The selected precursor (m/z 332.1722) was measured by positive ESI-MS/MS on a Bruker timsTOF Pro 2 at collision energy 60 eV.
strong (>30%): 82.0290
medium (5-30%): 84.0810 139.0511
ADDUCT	[M+H]+
FORMULA	C16H21N5O3
DIAGNOSTIC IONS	84.0810 = tetrahydropyridinium (piperidine type)
SMILES	Cc1cnn(C2CCCN(C(=O)Cn3ccc(=O)n(C)c3=O)C2)c1
NAME	3-methyl-1-{2-[3-(4-methyl-1H-pyrazol-1-yl)piperidin-1-yl]-2-oxoethyl}-1,2,3,4-tetrahydropyrimidine-2,4-dione
